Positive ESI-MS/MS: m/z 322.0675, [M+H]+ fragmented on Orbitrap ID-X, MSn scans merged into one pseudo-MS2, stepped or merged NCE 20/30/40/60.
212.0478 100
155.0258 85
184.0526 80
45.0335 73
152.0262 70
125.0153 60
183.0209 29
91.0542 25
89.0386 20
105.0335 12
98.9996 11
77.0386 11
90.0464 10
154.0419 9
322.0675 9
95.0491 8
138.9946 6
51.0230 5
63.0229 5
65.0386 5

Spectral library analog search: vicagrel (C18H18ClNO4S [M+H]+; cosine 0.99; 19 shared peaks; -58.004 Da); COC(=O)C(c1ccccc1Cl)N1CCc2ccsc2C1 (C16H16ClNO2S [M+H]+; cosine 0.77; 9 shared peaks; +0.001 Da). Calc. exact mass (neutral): 321.0590. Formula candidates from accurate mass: C10H11F3N5O2P (-0.1 ppm), C19H9F2NO2 (+0.3 ppm), C16H16ClNO2S (+3.7 ppm), C8H12ClF4N5O2 (-4.2 ppm); 38 CHNOPSFCl formulas within 5 ppm. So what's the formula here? C16H16ClNO2S. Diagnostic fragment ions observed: 125.0153 = chlorobenzyl, 91.0542 = benzyl/tropylium, 77.0386 = phenyl. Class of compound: Amino acids, peptides, and analogues. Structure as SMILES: COC(=O)C(c1ccccc1Cl)N1CCc2sccc2C1. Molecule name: clopidogrel.
